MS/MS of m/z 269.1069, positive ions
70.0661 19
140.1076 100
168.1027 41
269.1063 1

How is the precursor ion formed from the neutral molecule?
[M+H]+
What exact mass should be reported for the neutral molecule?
268.0994
Molecular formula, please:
C11H16N4O2S
Structure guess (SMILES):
c1(NC(=O)C2CCCN2C(=O)C(C)C)nncs1
Annotated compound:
1-(2-methylpropanoyl)-N-(1,3,4-thiadiazol-2-yl)pyrrolidine-2-carboxamide
Instrument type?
Bruker timsTOF Pro 2
Energy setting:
20 eV
CCS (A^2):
157.8
